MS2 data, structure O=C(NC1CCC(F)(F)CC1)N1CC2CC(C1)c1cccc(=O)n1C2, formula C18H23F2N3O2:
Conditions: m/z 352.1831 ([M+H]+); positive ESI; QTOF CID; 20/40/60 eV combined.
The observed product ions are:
up to 5%: 133.0525 [C8H7NO+] 158.0603 [C10H8NO+] 172.0763 [C11H10NO+]
5 to 30%: 146.0606 148.0764 160.0763 174.0921 189.1032 191.1186
over 30%: 217.0981 [C12H13N2O2+] 332.1778 [C18H23FN3O2+] 352.1847 [C18H24F2N3O2+]
